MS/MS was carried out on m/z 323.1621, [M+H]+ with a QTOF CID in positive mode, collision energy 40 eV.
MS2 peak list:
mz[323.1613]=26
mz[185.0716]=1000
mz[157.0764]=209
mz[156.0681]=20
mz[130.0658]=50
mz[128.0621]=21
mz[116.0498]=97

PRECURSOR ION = C17H19N6O+
FRAGMENTS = 185.0716 C11H9N2O+; 157.0764 C10H9N2+; 130.0658 C9H8N+; 116.0498 C8H6N+
FORMULA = C17H18N6O
RDBE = 12
GROUPS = amide, benzene ring, pyrazole
SMILES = Cc1ccn(-c2ccc(C(=O)N3CCn4c(C)nnc4C3)cc2)n1
